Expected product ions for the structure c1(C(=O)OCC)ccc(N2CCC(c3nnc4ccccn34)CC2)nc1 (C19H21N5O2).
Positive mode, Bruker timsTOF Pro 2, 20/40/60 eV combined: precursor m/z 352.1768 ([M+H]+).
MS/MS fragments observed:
abundant | 306.135, 352.177
less abundant | 93.045, 151.051, 160.087, 186.103, 203.082
low abundance | 106.029, 120.056, 146.072, 158.072, 177.066, 187.095, 222.090, 231.114, 235.098, 237.114
